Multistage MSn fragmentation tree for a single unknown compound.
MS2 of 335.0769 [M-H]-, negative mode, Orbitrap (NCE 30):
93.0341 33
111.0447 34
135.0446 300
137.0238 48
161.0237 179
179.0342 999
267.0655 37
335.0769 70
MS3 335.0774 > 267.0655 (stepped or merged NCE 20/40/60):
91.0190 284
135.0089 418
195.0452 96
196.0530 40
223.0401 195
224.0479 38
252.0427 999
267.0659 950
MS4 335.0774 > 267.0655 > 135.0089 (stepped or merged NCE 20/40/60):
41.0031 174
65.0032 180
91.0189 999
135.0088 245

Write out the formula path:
C16H15O8- -(H4O4)-> C16H11O4- -(C9H8O)-> C7H3O3-
{"formula": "C16H16O8", "np_class": "Shikimates and Phenylpropanoids; Phenylpropanoids (C6-C3); Cinnamic acids and derivatives", "name": "5-O-Caffeoylshikimic acid", "smiles": "OC1C=C(C(=O)O)CC(OC(=O)C=Cc2ccc(O)c(O)c2)C1O"}
